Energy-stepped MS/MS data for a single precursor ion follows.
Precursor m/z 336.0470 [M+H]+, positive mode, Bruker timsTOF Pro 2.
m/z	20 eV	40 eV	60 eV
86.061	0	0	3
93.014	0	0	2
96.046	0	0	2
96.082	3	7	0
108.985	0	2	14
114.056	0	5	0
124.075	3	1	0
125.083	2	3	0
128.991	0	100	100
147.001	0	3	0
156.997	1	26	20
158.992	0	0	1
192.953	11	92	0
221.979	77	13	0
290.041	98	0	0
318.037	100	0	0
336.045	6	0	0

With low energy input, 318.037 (C13H14ClFNO3S+) is the prominent product ion; with high energy input, 128.991 (C6H3ClF+) is.
1. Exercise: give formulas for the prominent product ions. 318.037 C13H14ClFNO3S+, 290.041 C12H14ClFNO2S+, 221.979 C7H6ClFNO2S+, 192.953 C6H3ClFO2S+, 128.991 C6H3ClF+, 108.985 C6H2Cl+
2. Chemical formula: C13H15ClFNO4S
3. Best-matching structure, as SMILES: CCC1C(C(=O)O)CCN1S(=O)(=O)c1cc(F)cc(Cl)c1
